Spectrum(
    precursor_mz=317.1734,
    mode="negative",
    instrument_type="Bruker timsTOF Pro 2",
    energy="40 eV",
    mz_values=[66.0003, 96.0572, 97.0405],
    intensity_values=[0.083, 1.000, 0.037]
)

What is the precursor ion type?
[M-H]-
How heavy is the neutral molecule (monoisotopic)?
318.1804
What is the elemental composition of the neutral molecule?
C15H22N6O2
Annotated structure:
n1oc(NC(=O)CN2CCCC2Cn2nc(C)nc2C)cc1C
What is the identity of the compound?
2-{2-[(3,5-dimethyl-1H-1,2,4-triazol-1-yl)methyl]pyrrolidin-1-yl}-N-(3-methyl-1,2-oxazol-5-yl)acetamide
